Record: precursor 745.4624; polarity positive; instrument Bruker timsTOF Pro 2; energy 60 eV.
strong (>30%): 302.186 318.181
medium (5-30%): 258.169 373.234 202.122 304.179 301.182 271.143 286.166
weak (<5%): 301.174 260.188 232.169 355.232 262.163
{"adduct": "[2M+H]+", "formula": "C19H28N6O2", "smiles": "C=CC(C)ONC(=O)N1CCc2nnc(N3CC4CN(C)CC4C3)cc2C1"}
